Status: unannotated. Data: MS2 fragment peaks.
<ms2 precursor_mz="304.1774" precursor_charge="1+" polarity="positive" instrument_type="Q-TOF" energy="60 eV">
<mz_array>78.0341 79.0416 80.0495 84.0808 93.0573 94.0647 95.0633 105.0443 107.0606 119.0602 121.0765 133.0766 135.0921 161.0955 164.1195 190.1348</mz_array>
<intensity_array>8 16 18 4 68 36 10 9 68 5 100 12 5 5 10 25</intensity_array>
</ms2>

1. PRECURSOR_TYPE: [M+H]+
2. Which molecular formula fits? C15H21N5O2
3. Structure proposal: COCc1noc(C(C)N2CCN(c3ccncc3)CC2)n1
